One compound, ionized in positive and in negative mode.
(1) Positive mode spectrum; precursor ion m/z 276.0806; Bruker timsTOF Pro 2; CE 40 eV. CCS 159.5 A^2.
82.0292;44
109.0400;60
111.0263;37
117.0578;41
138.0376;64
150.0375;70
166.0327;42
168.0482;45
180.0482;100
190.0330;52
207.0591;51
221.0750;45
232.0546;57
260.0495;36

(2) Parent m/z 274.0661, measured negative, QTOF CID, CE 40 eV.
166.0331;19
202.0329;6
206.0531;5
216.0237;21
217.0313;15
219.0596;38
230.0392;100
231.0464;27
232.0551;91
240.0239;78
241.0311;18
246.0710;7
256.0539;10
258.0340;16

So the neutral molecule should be 275.0733 from 276.0806 as [M+H]+, 275.0734 from 274.0661 as [M-H]-.
1. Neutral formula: C13H13N3O2S
2. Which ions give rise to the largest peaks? from the [M-H]- precursor, 258.0340 C12H8N3O2S-, 240.0239 C12H6N3OS-, 232.0551 C11H10N3OS-, 230.0392 C11H8N3OS-, 216.0237 C10H6N3OS-
3. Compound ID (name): 2-[(1,2-oxazol-3-yl)methyl]-5-(propan-2-yl)-3H,4H-thieno[2,3-d]pyrimidin-4-one
4. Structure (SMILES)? c12c(C(C)C)csc1nc(Cc1ccon1)[nH]c2=O
